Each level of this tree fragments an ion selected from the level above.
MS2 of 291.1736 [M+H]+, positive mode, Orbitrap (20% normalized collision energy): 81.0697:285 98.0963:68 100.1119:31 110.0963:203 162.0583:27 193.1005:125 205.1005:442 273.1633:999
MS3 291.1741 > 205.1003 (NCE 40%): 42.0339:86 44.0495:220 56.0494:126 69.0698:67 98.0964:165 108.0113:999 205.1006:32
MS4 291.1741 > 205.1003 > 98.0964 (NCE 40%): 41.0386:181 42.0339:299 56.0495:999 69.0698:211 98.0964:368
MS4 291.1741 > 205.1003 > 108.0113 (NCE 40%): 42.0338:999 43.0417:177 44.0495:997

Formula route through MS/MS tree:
C13H27N2O3S+ -(C5H10O)-> C8H17N2O2S+ -(C2H5NO2S)-> C6H12N+
C13H27N2O3S+ -(C5H10O)-> C8H17N2O2S+ -(C6H11N)-> C2H6NO2S+
- Formula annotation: C13H26N2O3S
- In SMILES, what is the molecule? CC1CCN(S(=O)(=O)N(C)CC2(O)CCCC2)CC1
